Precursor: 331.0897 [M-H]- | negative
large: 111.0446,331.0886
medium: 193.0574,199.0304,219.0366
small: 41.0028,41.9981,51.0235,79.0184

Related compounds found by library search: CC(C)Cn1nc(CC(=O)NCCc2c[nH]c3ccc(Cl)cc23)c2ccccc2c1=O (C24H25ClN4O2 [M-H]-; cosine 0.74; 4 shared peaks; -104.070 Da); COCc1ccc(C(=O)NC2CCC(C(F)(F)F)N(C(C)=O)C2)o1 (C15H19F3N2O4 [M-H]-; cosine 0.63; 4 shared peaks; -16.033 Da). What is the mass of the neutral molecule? 332.0972. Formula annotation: C17H14F2N2O3. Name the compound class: Organoheterocyclic compounds > Quinolines and derivatives > Haloquinolines. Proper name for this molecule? N-(6,8-difluoro-2-methylquinolin-4-yl)-5-(methoxymethyl)furan-2-carboxamide. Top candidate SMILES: COCc1ccc(C(=O)Nc2cc(C)nc3c(F)cc(F)cc23)o1. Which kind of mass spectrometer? Orbitrap ID-X. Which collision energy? NCE 20/45/60 merged.
